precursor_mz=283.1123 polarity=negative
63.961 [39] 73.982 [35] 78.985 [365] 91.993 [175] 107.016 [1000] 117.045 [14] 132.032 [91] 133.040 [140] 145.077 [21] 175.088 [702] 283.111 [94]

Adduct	[M-H]-
Formula	C13H20N2O3S
Groups	amide; sulfone; aniline nitrogen; benzene ring
Smiles	CCCNc1ccccc1NC(=O)C(C)S(C)(=O)=O
Name	2-methanesulfonyl-N-[2-(propylamino)phenyl]propanamide
Instrument	Bruker timsTOF Pro 2
Collision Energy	20/40/60 eV combined
Ccs	176.4
